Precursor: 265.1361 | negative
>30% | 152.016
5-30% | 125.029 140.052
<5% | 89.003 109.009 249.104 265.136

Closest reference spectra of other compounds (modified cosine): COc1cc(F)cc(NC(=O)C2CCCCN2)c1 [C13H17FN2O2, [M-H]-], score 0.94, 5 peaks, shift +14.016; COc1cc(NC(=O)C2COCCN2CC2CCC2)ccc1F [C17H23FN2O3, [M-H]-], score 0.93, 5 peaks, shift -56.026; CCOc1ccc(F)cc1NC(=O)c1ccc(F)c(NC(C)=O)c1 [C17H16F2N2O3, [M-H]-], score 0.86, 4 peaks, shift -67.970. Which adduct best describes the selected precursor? [M-H]-. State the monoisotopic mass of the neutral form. 266.1431. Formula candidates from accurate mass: C14H19FN2O2 (+1.2 ppm), C9H20ClFN6 (+4.4 ppm), C17H18N2O (+5.5 ppm), C13H24ClFO2 (-5.7 ppm), C14H22N2OS (-7.2 ppm); 12 CHNOPSFCl formulas within 10 ppm. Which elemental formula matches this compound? C14H19FN2O2. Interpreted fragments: 152.016 C7H3FNO2-; 140.052 C7H7FNO-; 125.029 C6H4FNO-. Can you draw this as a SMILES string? COc1cc(F)cc(NC(=O)CC2CCNCC2)c1. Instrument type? Bruker timsTOF Pro 2. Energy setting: 40 eV. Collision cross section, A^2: 167.8.
